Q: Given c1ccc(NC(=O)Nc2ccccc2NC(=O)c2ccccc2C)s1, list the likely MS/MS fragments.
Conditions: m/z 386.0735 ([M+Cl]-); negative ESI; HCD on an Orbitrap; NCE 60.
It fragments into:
strong (>30%): 133.040 207.091
medium (5-30%): 225.101
weak (<5%): 91.054 233.070
